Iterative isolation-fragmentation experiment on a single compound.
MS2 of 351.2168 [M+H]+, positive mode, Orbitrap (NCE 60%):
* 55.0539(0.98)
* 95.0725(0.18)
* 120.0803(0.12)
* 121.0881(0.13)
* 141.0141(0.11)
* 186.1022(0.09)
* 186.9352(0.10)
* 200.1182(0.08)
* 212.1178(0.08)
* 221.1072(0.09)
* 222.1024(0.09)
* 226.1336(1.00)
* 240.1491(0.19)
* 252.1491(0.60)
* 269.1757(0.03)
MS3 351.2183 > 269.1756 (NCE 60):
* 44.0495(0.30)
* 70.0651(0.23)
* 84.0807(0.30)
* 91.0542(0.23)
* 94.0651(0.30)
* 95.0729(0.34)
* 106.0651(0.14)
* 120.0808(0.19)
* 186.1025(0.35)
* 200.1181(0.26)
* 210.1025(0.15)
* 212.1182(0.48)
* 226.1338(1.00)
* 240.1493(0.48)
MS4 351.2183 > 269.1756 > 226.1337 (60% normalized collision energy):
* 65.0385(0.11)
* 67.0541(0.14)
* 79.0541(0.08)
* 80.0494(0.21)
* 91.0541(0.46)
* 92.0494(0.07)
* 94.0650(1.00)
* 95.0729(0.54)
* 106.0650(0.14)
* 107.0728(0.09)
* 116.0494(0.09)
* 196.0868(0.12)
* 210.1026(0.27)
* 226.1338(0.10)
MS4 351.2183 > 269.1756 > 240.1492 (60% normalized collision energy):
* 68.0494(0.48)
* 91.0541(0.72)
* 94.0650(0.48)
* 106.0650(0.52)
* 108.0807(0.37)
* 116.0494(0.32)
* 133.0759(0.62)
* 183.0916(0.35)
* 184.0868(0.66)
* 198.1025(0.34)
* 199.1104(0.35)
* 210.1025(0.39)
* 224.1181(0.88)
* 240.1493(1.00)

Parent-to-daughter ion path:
C21H27N4O+ -(C5H6O)-> C16H21N4+ -(C2H5N)-> C14H16N3+
C21H27N4O+ -(C5H6O)-> C16H21N4+ -(CH3N)-> C15H18N3+
1. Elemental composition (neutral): C21H26N4O
2. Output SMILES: Cc1ccccc1Nc1nccc(C2CCCN(C(=O)C3CCC3)C2)n1
